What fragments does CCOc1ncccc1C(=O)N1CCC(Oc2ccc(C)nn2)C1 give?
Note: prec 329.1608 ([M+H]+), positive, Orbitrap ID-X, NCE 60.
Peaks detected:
| m/z | rel. int. | ion |
|---|---|---|
| 168.0654 | 6 |  |
| 150.0546 | 28 | C8H8NO2+ |
| 140.0339 | 100 |  |
| 124.0390 | 5 | C6H6NO2+ |
| 122.0597 | 7 | C7H8NO+ |
| 122.0233 | 26 | C6H4NO2+ |
| 112.0389 | 17 | C5H6NO2+ |
| 111.0549 | 16 | C5H7N2O+ |
| 80.0491 | 5 | C5H6N+ |
| 70.0648 | 19 | C4H8N+ |
